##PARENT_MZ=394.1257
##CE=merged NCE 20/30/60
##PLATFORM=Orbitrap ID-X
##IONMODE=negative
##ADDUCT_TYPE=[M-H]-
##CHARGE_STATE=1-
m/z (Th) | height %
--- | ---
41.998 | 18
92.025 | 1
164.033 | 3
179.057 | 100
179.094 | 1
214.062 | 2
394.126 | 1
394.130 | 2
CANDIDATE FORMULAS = C18H20ClF2N5O (+1.3 ppm), C18H17N7O4 (-3.1 ppm), C17H25Cl2F2N3O (-3.3 ppm), C20H20F3NO4 (-3.7 ppm); 66 CHNOPSFCl formulas within 5 ppm
FORMULA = C18H17N7O4
SMILES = Cn1ccnc1C1(CNC(=O)c2ccc(-n3cc[nH]c3=O)cc2)NC(=O)NC1=O
